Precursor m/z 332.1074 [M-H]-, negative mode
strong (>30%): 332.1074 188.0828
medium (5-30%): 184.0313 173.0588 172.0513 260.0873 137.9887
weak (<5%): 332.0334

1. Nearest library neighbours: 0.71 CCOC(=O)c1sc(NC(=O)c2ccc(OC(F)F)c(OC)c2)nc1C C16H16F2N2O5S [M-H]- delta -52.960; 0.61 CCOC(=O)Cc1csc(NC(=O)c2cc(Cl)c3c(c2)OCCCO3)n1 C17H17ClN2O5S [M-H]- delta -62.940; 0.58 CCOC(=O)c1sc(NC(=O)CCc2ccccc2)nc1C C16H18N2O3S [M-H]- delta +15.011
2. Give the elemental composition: C16H19N3O3S
3. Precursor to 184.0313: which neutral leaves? C9H10NO
4. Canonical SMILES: CCOC(=O)c1sc(NC(=O)c2ccc(N(C)C)cc2)nc1C
5. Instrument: Orbitrap ID-X
6. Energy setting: merged NCE 20/45/60
